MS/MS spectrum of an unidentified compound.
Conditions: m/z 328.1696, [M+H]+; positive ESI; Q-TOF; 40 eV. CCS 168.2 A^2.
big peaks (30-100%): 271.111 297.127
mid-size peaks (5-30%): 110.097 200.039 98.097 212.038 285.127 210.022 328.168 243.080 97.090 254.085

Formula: C15H25N3O3S
Smiles: CN1CCN(CCOc2ccc(S(N)(=O)=O)cc2)CC1(C)C
